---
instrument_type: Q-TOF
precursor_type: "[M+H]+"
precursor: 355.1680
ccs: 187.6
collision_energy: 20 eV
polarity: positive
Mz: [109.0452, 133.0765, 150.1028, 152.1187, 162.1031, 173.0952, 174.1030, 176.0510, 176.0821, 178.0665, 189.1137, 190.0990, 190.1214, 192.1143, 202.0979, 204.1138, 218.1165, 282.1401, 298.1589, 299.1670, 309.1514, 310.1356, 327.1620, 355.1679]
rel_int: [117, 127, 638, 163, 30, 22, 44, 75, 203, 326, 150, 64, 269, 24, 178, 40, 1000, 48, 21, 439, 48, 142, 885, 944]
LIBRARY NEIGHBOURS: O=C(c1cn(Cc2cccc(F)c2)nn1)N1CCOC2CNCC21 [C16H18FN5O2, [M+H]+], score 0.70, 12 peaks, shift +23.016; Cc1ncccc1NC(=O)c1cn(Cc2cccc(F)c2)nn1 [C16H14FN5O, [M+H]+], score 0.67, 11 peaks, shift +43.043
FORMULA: C18H19FN6O
DIAGNOSTIC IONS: 109.0452 = fluorobenzyl
GROUPS: amide; benzene ring; piperidine; pyrazole; aryl fluoride
SMILES: O=C(c1cn(Cc2cccc(F)c2)nn1)N1CCCC(c2ccn[nH]2)C1
